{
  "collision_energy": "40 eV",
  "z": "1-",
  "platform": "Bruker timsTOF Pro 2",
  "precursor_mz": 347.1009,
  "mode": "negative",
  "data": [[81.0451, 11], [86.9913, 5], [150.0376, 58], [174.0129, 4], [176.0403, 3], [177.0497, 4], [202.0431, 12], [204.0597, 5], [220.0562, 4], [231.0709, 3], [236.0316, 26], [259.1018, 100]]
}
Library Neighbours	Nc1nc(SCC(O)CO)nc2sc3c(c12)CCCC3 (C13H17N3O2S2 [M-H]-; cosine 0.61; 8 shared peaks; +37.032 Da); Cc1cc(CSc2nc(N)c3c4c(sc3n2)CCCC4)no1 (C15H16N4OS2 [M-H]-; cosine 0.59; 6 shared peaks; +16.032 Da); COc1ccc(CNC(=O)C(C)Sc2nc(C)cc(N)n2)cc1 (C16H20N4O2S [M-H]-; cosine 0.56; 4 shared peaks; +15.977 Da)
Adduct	[M-H]-
Formula	C16H20N4OS2
Fragments	236.0316 C10H10N3S2-; 202.0431 C10H8N3S-; 86.9913 C3H3OS-
Smiles	CC(Sc1nc(N)c2c3c(sc2n1)CCCC3)C(=O)NC1CC1
